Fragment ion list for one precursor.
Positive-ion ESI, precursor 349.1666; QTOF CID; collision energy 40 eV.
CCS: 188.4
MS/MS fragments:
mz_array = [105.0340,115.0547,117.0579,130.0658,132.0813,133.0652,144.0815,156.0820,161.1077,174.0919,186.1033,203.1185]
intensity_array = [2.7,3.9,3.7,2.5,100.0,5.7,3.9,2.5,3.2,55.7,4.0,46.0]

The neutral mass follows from [M+H]+ as 349.1666 - 1.0073 = 348.1593 Da.
10 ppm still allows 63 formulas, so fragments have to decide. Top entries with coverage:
C17H21FN4O3 -1.3 ppm, 100%
C20H20N4O2 +2.0 ppm, 100%
C10H18F2N10O2 +3.2 ppm, 100%
C10H21FN10OS -3.2 ppm, 100%
C13H17FN10O +6.4 ppm, 100%
Tied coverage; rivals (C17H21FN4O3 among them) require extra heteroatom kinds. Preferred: C20H20N4O2, +2.0 ppm, RDBE 13.
Fragments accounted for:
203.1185 C12H15N2O+, loss of C8H6N2O
186.1033 C11H12N3+, loss of C9H9NO2
174.0919 C11H12NO+, loss of C9H9N3O
161.1077 C10H13N2+, loss of C10H8N2O2
144.0815 C10H10N+, loss of C10H11N3O2
133.0652 C9H9O+, loss of C11H12N4O
132.0813 C9H10N+, loss of C11H11N3O2
117.0579 C8H7N+, loss of C12H14N3O2
115.0547 C9H7+, loss of C11H14N4O2
The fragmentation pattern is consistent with CC(=O)Nc1cccc2c1CCN(Cc1noc(-c3ccccc3)n1)C2, formula C20H20N4O2.
